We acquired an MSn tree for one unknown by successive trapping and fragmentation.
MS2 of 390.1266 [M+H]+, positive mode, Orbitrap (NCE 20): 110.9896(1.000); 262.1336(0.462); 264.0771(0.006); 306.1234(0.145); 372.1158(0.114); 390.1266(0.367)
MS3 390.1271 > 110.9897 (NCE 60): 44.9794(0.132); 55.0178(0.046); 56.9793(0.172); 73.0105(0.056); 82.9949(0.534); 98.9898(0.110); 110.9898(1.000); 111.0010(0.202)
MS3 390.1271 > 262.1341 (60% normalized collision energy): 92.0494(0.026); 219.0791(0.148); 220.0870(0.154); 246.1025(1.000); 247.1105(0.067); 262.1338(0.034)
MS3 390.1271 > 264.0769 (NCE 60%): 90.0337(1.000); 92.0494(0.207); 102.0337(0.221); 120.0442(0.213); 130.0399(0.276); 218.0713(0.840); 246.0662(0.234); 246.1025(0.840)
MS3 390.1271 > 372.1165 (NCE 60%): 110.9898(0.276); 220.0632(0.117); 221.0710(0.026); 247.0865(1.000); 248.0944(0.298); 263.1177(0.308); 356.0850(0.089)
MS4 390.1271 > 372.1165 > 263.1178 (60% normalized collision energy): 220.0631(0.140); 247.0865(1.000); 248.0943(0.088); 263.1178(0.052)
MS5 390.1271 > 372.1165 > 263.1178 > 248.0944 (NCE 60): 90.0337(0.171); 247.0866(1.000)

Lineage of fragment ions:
C22H20N3O2S+ -(C17H17N3O)-> C5H3OS+
C22H20N3O2S+ -(C5H4O2S)-> C17H16N3+
C22H20N3O2S+ -(C7H10S)-> C15H10N3O2+
C22H20N3O2S+ -(H2O)-> C22H18N3OS+ -(C5H3NS)-> C17H15N2O+ -(CH3)-> C16H12N2O+
Q: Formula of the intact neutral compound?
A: C22H19N3O2S
Q: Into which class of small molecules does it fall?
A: Anilides
Q: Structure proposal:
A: CC(C)c1ccc(NC(=O)c2cccs2)c(-c2nc3ccccc3[nH]c2=O)c1
